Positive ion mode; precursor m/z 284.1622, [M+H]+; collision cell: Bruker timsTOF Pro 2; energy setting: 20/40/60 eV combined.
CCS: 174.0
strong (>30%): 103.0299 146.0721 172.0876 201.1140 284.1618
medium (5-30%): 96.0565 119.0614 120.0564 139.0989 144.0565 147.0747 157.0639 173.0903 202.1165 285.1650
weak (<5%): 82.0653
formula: C14H17N7
groups: tertiary amine, nitrile, pyridine, piperazine
smiles: Cc1nc(CN2CCN(c3ccc(C#N)cn3)CC2)n[nH]1
